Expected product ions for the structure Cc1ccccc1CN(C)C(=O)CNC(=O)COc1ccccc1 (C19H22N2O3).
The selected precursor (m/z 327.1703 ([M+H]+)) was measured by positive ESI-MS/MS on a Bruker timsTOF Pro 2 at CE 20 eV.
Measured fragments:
s [over 30%]: [105.0702 [C8H9+]]
m [5 to 30%]: [136.1127 [C9H14N+]; 268.1334]
w [up to 5%]: [164.0718 [C9H10NO2+]; 223.1119; 296.1281 [C18H18NO3+]]
Collision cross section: 178.1
